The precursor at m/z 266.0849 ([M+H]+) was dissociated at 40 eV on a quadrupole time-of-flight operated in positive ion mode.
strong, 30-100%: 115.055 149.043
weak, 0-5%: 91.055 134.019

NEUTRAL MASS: 265.0773
FORMULA: C13H15NO3S
FRAGMENTS: 149.043 C9H9S+, 134.019 C8H6S+, 115.055 C9H7+, 91.055 C7H7+
GROUPS: carboxylic acid; amide; thioether; benzene ring
SMILES: CC(NC(=O)C1SCCc2ccccc21)C(=O)O
